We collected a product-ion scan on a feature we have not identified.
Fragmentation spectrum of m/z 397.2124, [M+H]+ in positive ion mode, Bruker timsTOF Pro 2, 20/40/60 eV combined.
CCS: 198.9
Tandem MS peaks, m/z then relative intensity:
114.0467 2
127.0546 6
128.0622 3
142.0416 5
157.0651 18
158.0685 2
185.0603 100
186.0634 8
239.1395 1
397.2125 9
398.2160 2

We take [M+H]+, so the intact neutral weighs 397.2124 - 1.0073 = 396.2051 Da.
78 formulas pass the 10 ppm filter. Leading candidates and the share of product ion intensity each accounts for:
C23H28N2O4 +0.5 ppm, 92%
C17H29N6O3P +3.2 ppm, 92%
C16H25FN8O3 +4.4 ppm, 93%
Equal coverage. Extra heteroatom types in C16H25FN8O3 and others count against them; C23H28N2O4 stands (+0.5 ppm, RDBE 11).
Major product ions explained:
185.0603 C12H9O2+, loss of C11H20N2O2
157.0651 C11H9O+, loss of C12H20N2O3
142.0416 C10H6O+, loss of C13H23N2O3
127.0546 C10H7+, loss of C13H22N2O4
Proposed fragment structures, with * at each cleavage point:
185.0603 *C(=O)c1ccc(OC)c2ccccc12
157.0651 *c1ccc(OC)c2ccccc12
142.0416 *Oc1ccc(*)c2ccccc12
127.0546 *c1ccc(*)c2ccccc12
Hit: 4-[1-(4-methoxynaphthalene-1-carbonyl)piperidine-3-carbonyl]-2-methylmorpholine, C23H28N2O4, COc1ccc(C(=O)N2CCCC(C(=O)N3CCOC(C)C3)C2)c2ccccc12
